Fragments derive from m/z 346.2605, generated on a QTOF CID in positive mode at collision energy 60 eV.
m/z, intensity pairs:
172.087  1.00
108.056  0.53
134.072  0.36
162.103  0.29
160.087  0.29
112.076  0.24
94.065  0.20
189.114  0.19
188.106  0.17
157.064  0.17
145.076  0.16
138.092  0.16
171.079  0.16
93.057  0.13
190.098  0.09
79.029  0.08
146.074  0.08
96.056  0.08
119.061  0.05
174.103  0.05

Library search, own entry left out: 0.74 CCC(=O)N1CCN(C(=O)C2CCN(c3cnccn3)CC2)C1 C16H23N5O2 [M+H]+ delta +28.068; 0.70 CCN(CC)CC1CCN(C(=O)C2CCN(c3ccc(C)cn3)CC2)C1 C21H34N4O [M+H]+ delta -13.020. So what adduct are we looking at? [M+H]+. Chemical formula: C19H31N5O. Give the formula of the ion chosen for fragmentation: C19H32N5O+. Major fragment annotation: 172.087 C10H10N3+, 162.103 C9H12N3+, 160.087 C9H10N3+, 134.072 C7H8N3+, 108.056 C5H6N3+. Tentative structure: CN(C)CCN(C(=O)C1CCN(c2ncccn2)CC1)C1CCCC1.
